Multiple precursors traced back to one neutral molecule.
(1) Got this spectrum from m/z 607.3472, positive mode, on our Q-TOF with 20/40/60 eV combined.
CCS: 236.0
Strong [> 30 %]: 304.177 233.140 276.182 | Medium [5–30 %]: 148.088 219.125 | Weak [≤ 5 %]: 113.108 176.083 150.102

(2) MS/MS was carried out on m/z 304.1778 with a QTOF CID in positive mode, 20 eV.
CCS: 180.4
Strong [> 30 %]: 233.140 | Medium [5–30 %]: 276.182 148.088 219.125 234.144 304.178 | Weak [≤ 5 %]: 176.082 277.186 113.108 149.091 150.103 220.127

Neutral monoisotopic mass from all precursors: 303.1700 from 607.3472 as [2M+H]+, 303.1705 from 304.1778 as [M+H]+.
formula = C15H21N5O2
fragments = from the [2M+H]+ precursor, 304.177 C15H22N5O2+; 276.182 C14H22N5O+; 233.140 C12H17N4O+; 219.125 C11H15N4O+; 148.088 C8H10N3+
smiles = Cc1c(-c2cc(CN3CCCNC(=O)C3C)on2)cnn1C
